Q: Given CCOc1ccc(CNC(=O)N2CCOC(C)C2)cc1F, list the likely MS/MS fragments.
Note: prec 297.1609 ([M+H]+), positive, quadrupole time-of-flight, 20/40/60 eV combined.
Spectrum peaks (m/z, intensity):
MAJOR: 125.040; 128.071; 153.072 | MODERATE: 70.029; 77.039; 102.092; 105.034; 157.098 | MINOR: 297.163
Collision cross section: 173.4
